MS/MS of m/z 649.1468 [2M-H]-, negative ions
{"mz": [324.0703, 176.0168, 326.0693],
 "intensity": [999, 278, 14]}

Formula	C18H15NO3S
Fragments	324.0703 C18H14NO3S-, 176.0168 C9H6NOS-
Smiles	C(NC(=O)c1ccc2sccc2c1)C(C(=O)O)c1ccccc1
Name	3-[(1-benzothiophen-5-yl)formamido]-2-phenylpropanoic acid
Instrument	Bruker timsTOF Pro 2
Collision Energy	20 eV
Ccs	245.2
